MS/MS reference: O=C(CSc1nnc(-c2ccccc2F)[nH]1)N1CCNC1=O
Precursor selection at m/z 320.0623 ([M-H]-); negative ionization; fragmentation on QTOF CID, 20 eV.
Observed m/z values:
[193.011,15], [203.073,5], [206.019,7] = C9H5FN3S-, [208.035,5] = C9H7FN3S-, [234.014,100] = C10H5FN3OS-, [246.079,13], [277.056,38] = C12H10FN4OS-, [320.062,61] = C13H11FN5O2S-
